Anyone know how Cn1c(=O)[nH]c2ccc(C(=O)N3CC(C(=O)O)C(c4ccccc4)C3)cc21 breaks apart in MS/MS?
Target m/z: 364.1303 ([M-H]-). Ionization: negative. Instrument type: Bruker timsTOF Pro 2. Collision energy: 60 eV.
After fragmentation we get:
146.049  100 (C8H6N2O-)
117.071  84 (C9H9-)
202.061  15 (C10H8N3O2-)
132.033  13 (C7H4N2O-)
172.051  9 (C9H6N3O-)
115.055  6 (C9H7-)
202.067  4
175.052  3 (C9H7N2O2-)
